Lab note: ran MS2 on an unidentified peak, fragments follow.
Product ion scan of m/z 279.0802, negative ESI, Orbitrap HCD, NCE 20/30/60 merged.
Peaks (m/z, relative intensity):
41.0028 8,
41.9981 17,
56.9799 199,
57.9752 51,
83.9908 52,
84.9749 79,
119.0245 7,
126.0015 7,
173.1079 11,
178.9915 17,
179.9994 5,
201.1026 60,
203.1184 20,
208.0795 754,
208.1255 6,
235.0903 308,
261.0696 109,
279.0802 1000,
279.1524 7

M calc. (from [M-H]-): 279.0802 + 1.0073 = 280.0875 Da
Formula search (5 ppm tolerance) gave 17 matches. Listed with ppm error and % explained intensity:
C11H18FO5P -0.4 ppm, 25%
C12H18ClFO4 -1.0 ppm, 26%
C7H17N6O2PS +1.2 ppm, 26%
C13H16N2O3S -2.5 ppm, 100%
C7H15F3N2O6 -2.7 ppm, 26%
C12H18ClFO4 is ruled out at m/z 208.0795, a fragment that C13H16N2O3S explains as C11H14NOS-.
With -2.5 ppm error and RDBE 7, C13H16N2O3S fits the fragments better than the alternatives.
Main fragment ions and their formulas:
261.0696 C13H13N2O2S-, loss of water (H2O)
235.0903 C12H15N2OS-, loss of carbon dioxide (CO2)
208.0795 C11H14NOS-, loss of C2HNO2
83.9908 C3H2NS-, loss of C10H13NO3
Substructures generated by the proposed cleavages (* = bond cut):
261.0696 *C(=O)C1CC2CCCCC2N1C(=O)c1cscn1
235.0903 *C1CC2CCCCC2N1C(=O)c1cscn1
83.9908 *c1cscn1
Everything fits C1CCC2CC(C(=O)O)N(C(=O)c3cscn3)C2C1, a C13H16N2O3S molecule.
